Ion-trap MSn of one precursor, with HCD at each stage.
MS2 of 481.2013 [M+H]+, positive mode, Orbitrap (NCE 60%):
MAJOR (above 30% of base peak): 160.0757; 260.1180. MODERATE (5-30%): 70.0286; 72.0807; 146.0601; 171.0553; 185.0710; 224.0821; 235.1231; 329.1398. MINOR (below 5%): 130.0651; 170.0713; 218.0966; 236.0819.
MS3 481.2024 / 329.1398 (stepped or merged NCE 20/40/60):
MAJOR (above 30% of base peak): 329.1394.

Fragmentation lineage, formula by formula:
C24H29N6O3S+, minus C4H12N2O2S gives C20H17N4O+
1. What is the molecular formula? C24H28N6O3S
2. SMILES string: Cc1cc2cc(Oc3ccnc(Nc4cccc(CS(=O)(=O)NCCN(C)C)c4)n3)ccc2[nH]1
3. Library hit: Sulfatinib
